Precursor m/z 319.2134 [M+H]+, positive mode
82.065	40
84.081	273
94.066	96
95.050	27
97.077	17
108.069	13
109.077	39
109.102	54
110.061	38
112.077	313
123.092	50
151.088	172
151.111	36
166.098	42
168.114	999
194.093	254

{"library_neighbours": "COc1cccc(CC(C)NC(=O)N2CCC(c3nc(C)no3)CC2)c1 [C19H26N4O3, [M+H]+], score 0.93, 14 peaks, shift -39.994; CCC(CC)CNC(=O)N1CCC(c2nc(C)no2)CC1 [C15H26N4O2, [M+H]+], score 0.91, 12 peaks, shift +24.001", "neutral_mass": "318.2056", "candidate_formulas": "C17H26N4O2 (+1.7 ppm), C14H27FN4O3 (-1.9 ppm), C16H31ClN2O2 (-4.0 ppm), C10H23FN10O (+6.6 ppm); 13 CHNOPSFCl formulas within 10 ppm", "formula": "C17H26N4O2", "fragments": "194.093 C9H12N3O2+; 168.114 C8H14N3O+; 151.088 C8H11N2O+; 123.092 C7H11N2+; 112.077 C6H10NO+; 109.102 C8H13+; 94.066 C6H8N+; 84.081 C5H10N+", "diagnostic_ions": "84.081 = tetrahydropyridinium (piperidine type)", "groups": "urea, piperidine", "name": "N-({bicyclo[2.2.1]heptan-1-yl}methyl)-4-(3-methyl-1,2,4-oxadiazol-5-yl)piperidine-1-carboxamide", "smiles": "Cc1noc(C2CCN(C(=O)NCC34CCC(CC3)C4)CC2)n1", "instrument": "Bruker timsTOF Pro 2", "collision_energy": "40 eV", "ccs": "178.7"}
